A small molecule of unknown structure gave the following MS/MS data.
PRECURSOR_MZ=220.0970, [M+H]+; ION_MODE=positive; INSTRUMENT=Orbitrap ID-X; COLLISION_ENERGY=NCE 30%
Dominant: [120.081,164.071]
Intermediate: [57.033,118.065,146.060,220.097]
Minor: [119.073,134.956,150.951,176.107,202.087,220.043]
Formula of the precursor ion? C12H14NO3+. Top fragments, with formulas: 164.071 C9H10NO2+; 146.060 C9H8NO+; 120.081 C8H10N+; 118.065 C8H8N+; 57.033 C3H5O+. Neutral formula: C12H13NO3. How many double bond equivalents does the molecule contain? 7. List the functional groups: carboxylic acid; amide; benzene ring. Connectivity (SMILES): CCC(=O)N1CCc2cc(C(=O)O)ccc21.
